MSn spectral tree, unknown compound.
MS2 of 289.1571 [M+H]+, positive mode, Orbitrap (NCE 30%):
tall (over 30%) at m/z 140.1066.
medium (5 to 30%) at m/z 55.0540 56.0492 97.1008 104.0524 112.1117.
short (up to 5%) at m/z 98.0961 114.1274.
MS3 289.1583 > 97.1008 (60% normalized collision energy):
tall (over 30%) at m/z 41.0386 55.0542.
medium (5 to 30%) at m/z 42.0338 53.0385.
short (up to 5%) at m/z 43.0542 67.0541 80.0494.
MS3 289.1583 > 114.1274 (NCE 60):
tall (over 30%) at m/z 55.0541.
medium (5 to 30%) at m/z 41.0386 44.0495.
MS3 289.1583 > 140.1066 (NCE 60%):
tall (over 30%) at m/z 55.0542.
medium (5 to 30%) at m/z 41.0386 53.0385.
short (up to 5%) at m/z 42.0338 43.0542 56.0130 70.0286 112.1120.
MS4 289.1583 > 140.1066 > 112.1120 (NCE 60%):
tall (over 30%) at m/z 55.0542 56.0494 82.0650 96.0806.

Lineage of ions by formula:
C13H25N2O3S+ -(C6H12N2O3S)-> C7H13+
C13H25N2O3S+ -(C6H9NO3S)-> C7H16N+
C13H25N2O3S+ -(C5H11NO2S)-> C8H14NO+ -(CO)-> C7H14N+
Formula: C13H24N2O3S
Structure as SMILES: CSCCC(NC(=O)N1CC(C)CC(C)C1)C(=O)O
